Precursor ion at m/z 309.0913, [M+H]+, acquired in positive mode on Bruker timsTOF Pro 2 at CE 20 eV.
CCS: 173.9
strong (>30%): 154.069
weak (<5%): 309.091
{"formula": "C14H16N2O4S", "smiles": "Cc1nc(C(C)(C)NC(=O)c2cc(C(=O)O)co2)sc1C", "name": "5-{[2-(4,5-dimethyl-1,3-thiazol-2-yl)propan-2-yl]carbamoyl}furan-3-carboxylic acid"}
